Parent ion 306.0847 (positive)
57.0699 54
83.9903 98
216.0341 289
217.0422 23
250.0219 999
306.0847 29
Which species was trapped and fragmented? [M+H]+. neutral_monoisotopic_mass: 305.0769. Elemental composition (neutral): C13H15N5S2. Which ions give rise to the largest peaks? 250.0219 C9H8N5S2+, 216.0341 C9H6N5S+, 57.0699 C4H9+. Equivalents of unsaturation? 9. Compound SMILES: n1c(-c2cccnc2)sc2nnc(CSC(C)(C)C)n12. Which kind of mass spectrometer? Orbitrap ID-X. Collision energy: NCE 30%.
